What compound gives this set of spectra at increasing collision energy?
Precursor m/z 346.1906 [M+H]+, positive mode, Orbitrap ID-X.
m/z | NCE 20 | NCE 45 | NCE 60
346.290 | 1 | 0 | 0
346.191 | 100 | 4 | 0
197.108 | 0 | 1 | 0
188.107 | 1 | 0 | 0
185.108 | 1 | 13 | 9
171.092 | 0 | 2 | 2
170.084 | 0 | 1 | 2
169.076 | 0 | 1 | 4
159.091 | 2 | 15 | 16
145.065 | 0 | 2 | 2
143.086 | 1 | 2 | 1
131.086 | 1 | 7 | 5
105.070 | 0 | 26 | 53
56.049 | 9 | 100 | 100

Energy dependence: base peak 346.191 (C22H24N3O+) at low CE -> 56.049 (C3H6N+) at high CE.
{"fragments": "185.108 C12H13N2+, 159.091 C10H11N2+, 105.070 C8H9+, 56.049 C3H6N+", "formula": "C22H23N3O", "smiles": "Cc1cccc(CC(=O)N2CC(n3c(C4CC4)nc4ccccc43)C2)c1"}
